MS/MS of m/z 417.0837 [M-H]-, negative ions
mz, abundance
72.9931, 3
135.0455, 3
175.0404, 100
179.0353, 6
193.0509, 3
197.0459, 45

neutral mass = 418.0900
formula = C20H18O10
diagnostic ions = 179.0353 = caffeate
class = Phenylpropanoids and polyketides > Cinnamic acids and derivatives
smiles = O=C(O)Cc1c(C=CC(=O)OC(Cc2ccc(O)c(O)c2)C(=O)O)ccc(O)c1O
name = Salvianolic acid D
reported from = Salvia miltiorrhiza, Salvia chinensis, Salvia officinalis
instrument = Orbitrap ID-X
collision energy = 30% (normalized)
